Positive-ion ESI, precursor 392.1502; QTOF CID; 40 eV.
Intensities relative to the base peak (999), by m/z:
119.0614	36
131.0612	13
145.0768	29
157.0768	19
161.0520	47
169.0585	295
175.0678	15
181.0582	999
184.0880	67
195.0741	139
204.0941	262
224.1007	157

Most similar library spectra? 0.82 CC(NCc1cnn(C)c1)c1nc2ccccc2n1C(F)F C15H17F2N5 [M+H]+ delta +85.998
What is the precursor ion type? [M+H]+
Candidate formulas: C19H17F4N5 (+2.3 ppm), C23H21NO5 (+2.4 ppm), C10H24Cl2FN9O2 (+3.9 ppm), C18H22ClN5O3 (+4.6 ppm); 117 CHNOPSFCl formulas within 10 ppm
What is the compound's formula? C19H17F4N5
Elemental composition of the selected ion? C19H18F4N5+
Main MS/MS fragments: 204.0941 C11H11FN3+; 181.0582 C9H7F2N2+; 169.0585 C8H7F2N2+
Tentative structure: CC(NCc1nc2ccccc2n1C(F)F)c1nc2ccccc2n1C(F)F
